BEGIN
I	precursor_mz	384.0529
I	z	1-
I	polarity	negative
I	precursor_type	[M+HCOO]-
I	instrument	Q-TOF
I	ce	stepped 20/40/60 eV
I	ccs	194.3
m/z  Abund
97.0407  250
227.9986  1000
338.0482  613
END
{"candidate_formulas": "C7H14F4N5O2PS (+1.5 ppm), C15H15Cl2N3O2 (+1.7 ppm), C14H9N7O2S (+2.5 ppm), C8H17ClF2N3O5P (-4.6 ppm); 105 CHNOPSFCl formulas within 10 ppm", "formula": "C15H15Cl2N3O2", "neutral_losses": "CH2O2 (formic acid from the adduct) to 338.0482", "name": "2-(2,3-dichlorophenyl)-N-[2-(3-methyl-1,2,4-oxadiazol-5-yl)ethyl]cyclopropane-1-carboxamide", "smiles": "Cc1noc(CCNC(=O)C2CC2c2cccc(Cl)c2Cl)n1"}
